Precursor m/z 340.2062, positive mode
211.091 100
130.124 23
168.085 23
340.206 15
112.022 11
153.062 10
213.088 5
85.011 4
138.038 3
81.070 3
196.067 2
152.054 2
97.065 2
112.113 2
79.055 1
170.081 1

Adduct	[M+H]+
Formula	C17H29N3O2S
Rdbe	5
Name	1-[2-(2-tert-butyl-1,3-thiazol-4-yl)ethyl]-3-[(2-hydroxycyclopentyl)methyl]-3-methylurea
Smiles	CN(CC1CCCC1O)C(=O)NCCc1csc(C(C)(C)C)n1
Instrument	Bruker timsTOF Pro 2
Collision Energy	stepped 20/40/60 eV
Ccs	183.2
